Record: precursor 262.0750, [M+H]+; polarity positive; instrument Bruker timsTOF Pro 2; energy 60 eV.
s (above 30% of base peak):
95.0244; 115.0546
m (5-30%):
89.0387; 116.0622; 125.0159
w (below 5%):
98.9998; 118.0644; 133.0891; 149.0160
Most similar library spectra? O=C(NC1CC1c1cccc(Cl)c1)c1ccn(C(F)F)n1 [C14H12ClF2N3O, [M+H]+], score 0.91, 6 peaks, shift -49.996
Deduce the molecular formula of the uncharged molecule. C13H12ClN3O
Molecular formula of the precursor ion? C13H13ClN3O+
Substructure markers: 125.0159 = chlorobenzyl
State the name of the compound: N-[2-(3-chlorophenyl)cyclopropyl]-1H-pyrazole-3-carboxamide
Structure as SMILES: [nH]1ccc(C(=O)NC2CC2c2cccc(Cl)c2)n1
